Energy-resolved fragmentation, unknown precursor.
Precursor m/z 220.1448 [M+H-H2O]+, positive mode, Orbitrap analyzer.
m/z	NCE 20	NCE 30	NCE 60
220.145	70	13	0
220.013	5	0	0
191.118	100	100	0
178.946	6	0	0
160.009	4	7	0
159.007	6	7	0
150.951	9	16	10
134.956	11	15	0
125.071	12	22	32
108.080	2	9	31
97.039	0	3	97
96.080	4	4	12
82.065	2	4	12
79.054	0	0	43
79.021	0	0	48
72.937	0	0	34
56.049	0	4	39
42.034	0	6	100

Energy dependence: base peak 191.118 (C11H15N2O+) at low CE -> 42.034 (C2H4N+) at high CE.
Assigned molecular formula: C12H19N3O2. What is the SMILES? CCn1cc2c(n1)C(O)CC1(CCNCC1)O2.
